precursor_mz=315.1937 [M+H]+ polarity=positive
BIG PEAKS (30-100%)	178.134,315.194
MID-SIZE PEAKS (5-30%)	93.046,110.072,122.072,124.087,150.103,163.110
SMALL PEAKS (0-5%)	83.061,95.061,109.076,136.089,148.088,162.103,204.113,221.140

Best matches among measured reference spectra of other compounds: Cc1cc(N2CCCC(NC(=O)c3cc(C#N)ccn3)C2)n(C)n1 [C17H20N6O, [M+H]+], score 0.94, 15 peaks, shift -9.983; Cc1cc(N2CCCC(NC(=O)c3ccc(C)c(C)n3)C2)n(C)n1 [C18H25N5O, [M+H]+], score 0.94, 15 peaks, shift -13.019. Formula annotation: C16H22N6O. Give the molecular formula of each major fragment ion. 178.134 C10H16N3+; 124.087 C6H10N3+; 110.072 C5H8N3+. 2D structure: Cc1cnc(C(=O)NC2CCCN(c3cc(C)nn3C)C2)cn1. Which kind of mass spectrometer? Bruker timsTOF Pro 2. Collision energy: stepped 20/40/60 eV. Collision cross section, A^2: 178.3.
